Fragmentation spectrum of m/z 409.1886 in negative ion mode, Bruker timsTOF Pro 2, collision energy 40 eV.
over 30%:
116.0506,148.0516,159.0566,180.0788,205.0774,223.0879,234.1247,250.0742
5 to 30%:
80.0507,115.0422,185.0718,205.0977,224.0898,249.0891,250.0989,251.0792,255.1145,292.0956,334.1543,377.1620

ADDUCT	[M-H]-
NEUTRAL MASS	410.1954
FORMULA	C22H26N4O4
FRAGMENTS	223.0879 C14H11N2O-, 159.0566 C9H7N2O-, 116.0506 C8H6N-
RDBE	12
NAME	2-{4-methoxy-4-[3-(oxan-4-yl)-1,2,4-oxadiazol-5-yl]piperidine-1-carbonyl}-1H-indole
SMILES	COC1(c2nc(C3CCOCC3)no2)CCN(C(=O)c2cc3ccccc3[nH]2)CC1
